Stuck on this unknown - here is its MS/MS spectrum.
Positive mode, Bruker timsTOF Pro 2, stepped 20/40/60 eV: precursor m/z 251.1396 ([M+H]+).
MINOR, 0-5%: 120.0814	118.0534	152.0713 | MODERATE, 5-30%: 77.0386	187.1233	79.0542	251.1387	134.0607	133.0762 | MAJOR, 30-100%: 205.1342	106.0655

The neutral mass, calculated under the [M+H]+ assumption, is 251.1396 - 1.0073 = 250.1323 Da.
The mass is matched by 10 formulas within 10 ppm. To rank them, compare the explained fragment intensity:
C13H18N2O3 +2.3 ppm, 100%
C11H15FN6 -7.6 ppm, 96%
C7H19N6O2P +6.4 ppm, 50%
C13H18F4 -8.6 ppm, 7%
Discriminating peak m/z 134.0607: C13H18N2O3 explains as C8H8NO+; C11H15FN6 has no candidate.
Chosen: C13H18N2O3. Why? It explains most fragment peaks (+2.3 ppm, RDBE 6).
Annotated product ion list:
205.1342 C12H17N2O+, loss of formic acid (or H2O + CO) (CH2O2)
187.1233 C12H15N2+, loss of CH4O3
134.0607 C8H8NO+, loss of C5H11NO2
106.0655 C7H8N+, loss of C6H11NO3
77.0386 C6H5+, loss of C7H14N2O3
Substructure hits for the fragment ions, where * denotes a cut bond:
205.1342 *C(NC(=O)c1cc(CC)ccn1)C(C)C
134.0607 *C(=O)c1cc(CC)ccn1
106.0655 *c1cc(CC)ccn1
This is (2R)-2-[(4-ethylpyridin-2-yl)formamido]-3-methylbutanoic acid (C13H18N2O3): CCc1ccnc(C(=O)NC(C(=O)O)C(C)C)c1
FYI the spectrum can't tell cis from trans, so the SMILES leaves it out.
